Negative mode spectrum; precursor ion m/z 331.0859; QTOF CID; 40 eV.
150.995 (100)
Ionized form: [M-H]-. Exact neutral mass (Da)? 332.0928. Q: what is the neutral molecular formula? C17H17ClN2O3. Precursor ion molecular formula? C17H16ClN2O3-. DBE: 10. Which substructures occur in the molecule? amide, lactam, benzene ring, furan, aryl chloride. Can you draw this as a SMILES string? C1(C2NC(=O)CCC2NC(=O)c2c(Cl)oc3ccccc23)CC1.
